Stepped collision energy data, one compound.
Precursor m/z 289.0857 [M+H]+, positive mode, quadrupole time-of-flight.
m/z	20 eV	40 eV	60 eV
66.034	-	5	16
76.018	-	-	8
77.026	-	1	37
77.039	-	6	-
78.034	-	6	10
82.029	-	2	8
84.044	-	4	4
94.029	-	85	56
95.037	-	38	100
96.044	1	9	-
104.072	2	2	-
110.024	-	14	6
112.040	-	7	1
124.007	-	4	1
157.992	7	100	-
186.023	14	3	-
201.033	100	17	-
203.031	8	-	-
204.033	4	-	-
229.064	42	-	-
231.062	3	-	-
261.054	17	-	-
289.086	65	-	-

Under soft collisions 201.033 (C7H9N2O3S+) leads; under hard collisions 95.037 (C5H5NO+) leads.
fragments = 261.054 C9H13N2O5S+; 229.064 C9H13N2O3S+; 201.033 C7H9N2O3S+; 186.023 C7H8NO3S+; 157.992 C5H4NO3S+; 95.037 C5H5NO+; 94.029 C5H4NO+; 78.034 C5H4N+
formula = C11H16N2O5S
smiles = CCOc1ccc(S(=O)(=O)N(C)CCC(=O)O)cn1
